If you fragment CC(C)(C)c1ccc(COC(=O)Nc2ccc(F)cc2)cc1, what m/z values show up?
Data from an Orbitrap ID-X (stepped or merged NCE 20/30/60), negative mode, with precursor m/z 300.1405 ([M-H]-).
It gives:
111.024   11
149.096   100 C10H13O-
242.134   67 C16H17FN-
300.140   78 C18H19FNO2-
